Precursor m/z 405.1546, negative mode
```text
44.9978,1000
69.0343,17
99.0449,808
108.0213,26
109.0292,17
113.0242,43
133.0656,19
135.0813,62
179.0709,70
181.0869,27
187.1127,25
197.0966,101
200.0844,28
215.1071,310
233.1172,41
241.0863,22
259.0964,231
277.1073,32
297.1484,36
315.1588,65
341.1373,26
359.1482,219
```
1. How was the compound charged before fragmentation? [M+HCOO]-
2. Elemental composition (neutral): C20H24O6
3. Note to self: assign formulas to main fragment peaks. 359.1482 C20H23O6-, 315.1588 C19H23O4-, 259.0964 C15H15O4-, 233.1172 C14H17O3-, 215.1071 C14H15O2-, 197.0966 C14H13O-, 99.0449 C5H7O2-, 44.9978 CHO2-
4. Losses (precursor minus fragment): CH2O2 (formic acid from the adduct) to 359.1482
5. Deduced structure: C=C1C(=O)OC2C(OC(=O)C(C)=CC)C(C)=CC(=O)C=C(C)CC(O)C12
6. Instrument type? Orbitrap ID-X
7. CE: stepped or merged NCE 15/20/60
